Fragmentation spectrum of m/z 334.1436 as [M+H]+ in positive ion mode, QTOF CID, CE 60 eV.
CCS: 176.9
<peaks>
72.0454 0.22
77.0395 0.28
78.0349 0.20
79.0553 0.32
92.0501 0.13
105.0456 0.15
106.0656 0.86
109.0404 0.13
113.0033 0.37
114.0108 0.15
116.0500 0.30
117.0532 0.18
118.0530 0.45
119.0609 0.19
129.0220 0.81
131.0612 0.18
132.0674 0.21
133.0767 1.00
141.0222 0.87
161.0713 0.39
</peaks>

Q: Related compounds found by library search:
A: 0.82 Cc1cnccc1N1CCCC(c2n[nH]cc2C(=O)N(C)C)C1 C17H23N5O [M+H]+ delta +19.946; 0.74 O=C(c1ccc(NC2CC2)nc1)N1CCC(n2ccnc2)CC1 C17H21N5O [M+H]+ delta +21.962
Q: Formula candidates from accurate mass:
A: C13H20F5NO3 (0.0 ppm), C16H20ClN5O (+2.1 ppm), C9H22F2N5O4P (-4.3 ppm), C12H26F2NO3PS (+7.3 ppm); 53 CHNOPSFCl formulas within 10 ppm
Q: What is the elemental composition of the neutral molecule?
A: C16H20ClN5O
Q: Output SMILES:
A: CN(C)C(=O)c1c[nH]nc1C1CCCN(c2ccncc2Cl)C1
